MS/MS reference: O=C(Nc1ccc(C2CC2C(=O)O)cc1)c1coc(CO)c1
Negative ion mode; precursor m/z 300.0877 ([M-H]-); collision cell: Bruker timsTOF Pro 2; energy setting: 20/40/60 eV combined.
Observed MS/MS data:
300.0885/1.00 <C16H14NO5->
226.0878/0.86 <C14H12NO2->
256.0983/0.14 <C15H14NO3->
132.0817/0.14 <C9H10N->
270.0773/0.13 <C15H12NO4->
67.0196/0.08 <C4H3O->
200.0714/0.05 <C12H10NO2->
Ion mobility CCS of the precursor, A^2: 167.0
